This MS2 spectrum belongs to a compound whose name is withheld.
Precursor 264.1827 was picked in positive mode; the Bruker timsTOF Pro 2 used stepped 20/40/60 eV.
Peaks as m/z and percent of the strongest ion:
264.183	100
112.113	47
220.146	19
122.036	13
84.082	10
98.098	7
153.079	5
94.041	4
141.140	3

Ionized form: [M+H]+
Anyone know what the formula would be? C13H21N5O
Inferred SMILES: CCN1CCCC1CN(C)C(=O)c1cncnc1N
